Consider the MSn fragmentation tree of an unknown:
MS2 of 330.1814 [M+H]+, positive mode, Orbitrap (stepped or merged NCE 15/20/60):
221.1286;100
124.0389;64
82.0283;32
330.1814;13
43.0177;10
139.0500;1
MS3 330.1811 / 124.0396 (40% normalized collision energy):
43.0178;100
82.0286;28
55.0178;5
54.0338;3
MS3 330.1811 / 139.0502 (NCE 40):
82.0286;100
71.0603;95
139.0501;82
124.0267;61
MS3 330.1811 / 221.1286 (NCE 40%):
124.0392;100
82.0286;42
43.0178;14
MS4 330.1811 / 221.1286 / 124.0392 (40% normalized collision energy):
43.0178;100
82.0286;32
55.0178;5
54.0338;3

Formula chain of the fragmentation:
C18H24N3O3+, minus C12H18N2O gives C6H6NO2+
C18H24N3O3+, minus C12H17NO gives C6H7N2O2+
C18H24N3O3+, minus C6H7NO gives C12H17N2O2+, minus C6H11N gives C6H6NO2+
{"formula": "C18H23N3O3", "smiles": "Cc1cc(OCC2CCCN(C(=O)c3c(C)noc3C)C2)ccn1"}
